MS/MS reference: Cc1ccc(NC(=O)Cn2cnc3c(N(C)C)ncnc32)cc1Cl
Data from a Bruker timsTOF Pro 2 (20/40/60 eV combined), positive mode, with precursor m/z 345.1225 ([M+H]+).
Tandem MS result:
strong (>30%): 164.094 [C7H10N5+] 345.123 [C16H18ClN6O+]
medium (5-30%): 118.065 [C8H8N+] 121.051 [C5H5N4+] 147.068 149.074 154.042 [C8H9ClN+] 176.093 [C8H10N5+]
weak (<5%): 91.054 [C7H7+] 108.056 119.073 [C8H9N+] 120.043 [C7H6NO+] 120.056 123.066 134.059 [C8H8NO+] 135.066 [C6H7N4+] 148.067 162.077 [C7H8N5+] 204.088 [C9H10N5O+]
